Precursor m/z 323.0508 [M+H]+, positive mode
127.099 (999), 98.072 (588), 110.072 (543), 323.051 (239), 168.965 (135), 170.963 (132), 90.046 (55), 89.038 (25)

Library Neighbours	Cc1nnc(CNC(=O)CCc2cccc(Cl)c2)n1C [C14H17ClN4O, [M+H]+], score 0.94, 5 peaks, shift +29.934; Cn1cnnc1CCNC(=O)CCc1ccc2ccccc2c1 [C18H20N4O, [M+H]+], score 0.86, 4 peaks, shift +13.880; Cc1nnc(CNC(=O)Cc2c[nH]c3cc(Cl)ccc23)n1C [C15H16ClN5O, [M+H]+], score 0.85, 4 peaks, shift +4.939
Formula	C13H15BrN4O
Smiles	c1cc(Br)cc(CC(=O)NCc2nnc(C)n2C)c1
Name	2-(3-bromophenyl)-N-[(4,5-dimethyl-4H-1,2,4-triazol-3-yl)methyl]acetamide
Instrument	Bruker timsTOF Pro 2
Collision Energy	stepped 20/40/60 eV
Ccs	166.7
